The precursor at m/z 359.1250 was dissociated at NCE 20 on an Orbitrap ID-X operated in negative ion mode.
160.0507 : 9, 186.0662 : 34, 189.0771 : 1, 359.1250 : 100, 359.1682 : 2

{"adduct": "[M-H]-", "formula": "C19H16N6O2", "groups": "amide, benzene ring, pyrazole, pyrimidine", "smiles": "C1CN(C(=O)c2cc(-c3ccccc3)n[nH]2)Cc2c1nc1cc[nH]n1c2=O"}
